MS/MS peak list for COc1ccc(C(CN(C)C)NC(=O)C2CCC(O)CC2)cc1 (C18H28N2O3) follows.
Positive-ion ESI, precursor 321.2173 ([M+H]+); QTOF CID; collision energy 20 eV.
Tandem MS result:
81.071,3 (C6H9+) | 150.092,24 (C9H12NO+) | 178.123,100 (C11H16NO+) | 276.160,76 (C16H22NO3+) | 321.218,69 (C18H29N2O3+)
